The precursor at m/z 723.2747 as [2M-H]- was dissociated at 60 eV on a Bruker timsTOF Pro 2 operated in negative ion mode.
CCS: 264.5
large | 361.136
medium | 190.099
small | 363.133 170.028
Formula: C17H22N4O3S
Smiles: CNS(=O)(=O)c1cccc(C(=O)Nc2cc(C3CCCCC3)[nH]n2)c1
